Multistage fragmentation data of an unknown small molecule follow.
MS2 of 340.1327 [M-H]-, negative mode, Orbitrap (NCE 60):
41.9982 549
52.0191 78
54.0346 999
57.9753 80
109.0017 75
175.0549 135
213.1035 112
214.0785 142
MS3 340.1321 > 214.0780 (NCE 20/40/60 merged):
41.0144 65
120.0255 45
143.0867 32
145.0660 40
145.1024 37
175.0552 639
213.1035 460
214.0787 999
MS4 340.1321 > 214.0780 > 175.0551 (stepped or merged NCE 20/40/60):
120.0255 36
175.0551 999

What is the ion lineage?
C16H15FN7O- -(C4H6N4O)-> C12H9FN3- -(C3H3)-> C9H6FN3-
FORMULA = C16H16FN7O
SMILES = Cn1nncc1C(=O)NC1CCc2nnc(-c3ccc(F)cc3)n2C1
